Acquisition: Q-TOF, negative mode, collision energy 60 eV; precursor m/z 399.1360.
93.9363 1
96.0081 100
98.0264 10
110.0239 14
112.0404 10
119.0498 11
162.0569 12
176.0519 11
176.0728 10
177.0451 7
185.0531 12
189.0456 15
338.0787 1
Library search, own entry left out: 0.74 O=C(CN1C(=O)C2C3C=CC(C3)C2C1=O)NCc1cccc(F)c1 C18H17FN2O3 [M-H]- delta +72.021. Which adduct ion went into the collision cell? [M+HCOO]-. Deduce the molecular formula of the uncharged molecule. C20H19FN2O3. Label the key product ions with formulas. 185.0531 C11H6FN2-, 176.0519 C10H7FNO-, 119.0498 C8H7O-, 112.0404 C5H6NO2-, 110.0239 C5H4NO2-, 96.0081 C4H2NO2-. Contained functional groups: amide, imide, benzene ring, aryl fluoride. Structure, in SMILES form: O=C(CN1C(=O)C2C3C=CC(C3)C2C1=O)NC1(c2ccc(F)cc2)CC1.
